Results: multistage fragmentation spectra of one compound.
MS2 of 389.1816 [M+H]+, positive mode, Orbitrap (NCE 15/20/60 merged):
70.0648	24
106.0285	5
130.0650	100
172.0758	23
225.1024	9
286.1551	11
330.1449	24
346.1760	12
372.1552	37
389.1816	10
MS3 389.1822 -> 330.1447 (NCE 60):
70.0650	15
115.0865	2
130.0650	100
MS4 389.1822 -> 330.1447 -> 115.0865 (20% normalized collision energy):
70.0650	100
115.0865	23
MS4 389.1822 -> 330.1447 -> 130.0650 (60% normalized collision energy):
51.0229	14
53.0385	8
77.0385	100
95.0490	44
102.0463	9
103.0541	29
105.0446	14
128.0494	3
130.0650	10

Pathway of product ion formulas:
C19H25N4O5+ -(C2H5NO)-> C17H20N3O4+ -(C12H9NO3)-> C5H11N2O+
C19H25N4O5+ -(C2H5NO)-> C17H20N3O4+ -(C8H12N2O4)-> C9H8N+
1. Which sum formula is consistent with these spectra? C19H24N4O5
2. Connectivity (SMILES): CC(=O)c1cn(CCC(=O)NC(CCCNC(N)=O)C(=O)O)c2ccccc12
